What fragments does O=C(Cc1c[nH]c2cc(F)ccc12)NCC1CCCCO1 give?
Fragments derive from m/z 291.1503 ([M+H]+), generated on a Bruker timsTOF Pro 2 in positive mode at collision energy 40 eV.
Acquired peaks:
s, above 30% of base peak: 148.0561 [C9H7FN+]
m, 5-30%: 81.0704 [C6H9+], 116.1074 [C6H14NO+]
w, below 5%: 99.0808 [C6H11O+]
Collision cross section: 168.3
